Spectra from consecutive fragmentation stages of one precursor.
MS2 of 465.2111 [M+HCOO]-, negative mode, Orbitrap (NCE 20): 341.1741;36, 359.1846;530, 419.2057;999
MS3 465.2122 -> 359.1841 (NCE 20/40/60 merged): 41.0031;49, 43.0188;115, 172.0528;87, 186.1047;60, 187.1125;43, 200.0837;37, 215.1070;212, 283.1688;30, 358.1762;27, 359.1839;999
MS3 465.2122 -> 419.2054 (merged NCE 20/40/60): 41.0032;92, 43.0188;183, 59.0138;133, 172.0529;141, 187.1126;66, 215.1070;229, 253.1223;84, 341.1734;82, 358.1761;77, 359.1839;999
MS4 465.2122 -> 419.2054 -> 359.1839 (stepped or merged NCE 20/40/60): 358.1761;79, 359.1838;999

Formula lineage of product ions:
C24H33O9- -(C3H6O4)-> C21H27O5-
C24H33O9- -(CH2O2)-> C23H31O7- -(C2H4O2)-> C21H27O5-
Q: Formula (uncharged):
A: C23H32O7
Q: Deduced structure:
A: COC(=O)C1(C)CCC(O)C2(C)c3cc(O)c(C(C)C)cc3C(O)C(OC(C)=O)C12
